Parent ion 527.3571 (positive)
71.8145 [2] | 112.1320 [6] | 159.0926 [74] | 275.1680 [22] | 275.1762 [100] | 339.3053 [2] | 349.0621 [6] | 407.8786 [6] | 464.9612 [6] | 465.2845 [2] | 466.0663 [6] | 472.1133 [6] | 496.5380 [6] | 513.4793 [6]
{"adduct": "[2M+Na]+", "formula": "C14H24N2O2", "smiles": "CC1(CC(=O)N2CCCC2C(N)=O)CCCCC1", "instrument": "Bruker timsTOF Pro 2", "collision_energy": "60 eV", "ccs": "231.6"}
